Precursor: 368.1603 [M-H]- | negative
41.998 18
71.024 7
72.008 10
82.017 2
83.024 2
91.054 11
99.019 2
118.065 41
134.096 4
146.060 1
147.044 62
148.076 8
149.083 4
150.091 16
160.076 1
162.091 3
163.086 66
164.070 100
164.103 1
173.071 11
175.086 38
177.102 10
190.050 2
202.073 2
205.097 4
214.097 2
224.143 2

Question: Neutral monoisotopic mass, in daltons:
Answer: 369.1689
Question: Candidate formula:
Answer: C20H23N3O4
Question: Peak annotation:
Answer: 175.086 C10H11N2O-; 164.070 C9H10NO2-; 163.086 C9H11N2O-; 118.065 C8H8N-; 41.998 CNO-
Question: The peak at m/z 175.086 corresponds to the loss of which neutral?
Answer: C10H11NO3
Question: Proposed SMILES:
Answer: O=C(Cn1nc2c(cc1=O)CCCCC2)NC(Cc1ccccc1)C(=O)O
Question: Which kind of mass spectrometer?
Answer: Orbitrap ID-X
Question: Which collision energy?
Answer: 45% (normalized)
